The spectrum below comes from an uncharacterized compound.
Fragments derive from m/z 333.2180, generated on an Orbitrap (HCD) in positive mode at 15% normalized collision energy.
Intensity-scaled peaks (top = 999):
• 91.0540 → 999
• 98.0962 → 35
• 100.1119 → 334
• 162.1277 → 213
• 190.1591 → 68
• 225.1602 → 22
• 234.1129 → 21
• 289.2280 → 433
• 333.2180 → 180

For [M+H]+ the neutral molecule weighs 333.2180 - 1.0073 = 332.2107.
Mass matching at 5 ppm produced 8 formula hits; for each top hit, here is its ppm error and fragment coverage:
C12H28N8OS +0.1 ppm, 76%
C16H29FN2O4 -1.2 ppm, 39%
C19H28N2O3 +2.2 ppm, 100%
C17H30F2N2S +2.9 ppm, 79%
C9H26F2N8O3 +3.4 ppm, 31%
The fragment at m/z 289.2280 argues against C17H30F2N2S, since only C19H28N2O3 gives a fit, namely C18H29N2O+.
Note: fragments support C19H28N2O3 best. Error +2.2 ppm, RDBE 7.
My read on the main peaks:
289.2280 C18H29N2O+, loss of carbon dioxide (CO2)
162.1277 C11H16N+, loss of C8H13NO3
100.1119 C6H14N+, loss of C13H15NO3
98.0962 C6H12N+, loss of C13H17NO3
91.0540 C7H7+, loss of C12H22N2O3; benzyl/tropylium
Our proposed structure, CC(C)C(NC(=O)OCc1ccccc1)C(=O)NC1CCCCC1, matches the formula C19H28N2O3.
